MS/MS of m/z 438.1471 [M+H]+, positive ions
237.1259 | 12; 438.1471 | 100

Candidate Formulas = C18H23F4N3O3S (+0.5 ppm), C15H33ClNO7PS (-1.3 ppm), C29H18F3N (+1.6 ppm), C21H25F2N3OS2 (-2.0 ppm), C23H23N3O4S (-2.5 ppm); 109 CHNOPSFCl formulas within 5 ppm
Formula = C23H23N3O4S
Name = 3,4-DIMETHOXY-N-(2-METHYL-5-{7-METHYLIMIDAZO[1,2-A]PYRIDIN-2-YL}PHENYL)BENZENE-1-SULFONAMIDE
Smiles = COc1ccc(S(=O)(=O)Nc2cc(-c3cn4ccc(C)cc4n3)ccc2C)cc1OC
Instrument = Orbitrap ID-X
Collision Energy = NCE 20%
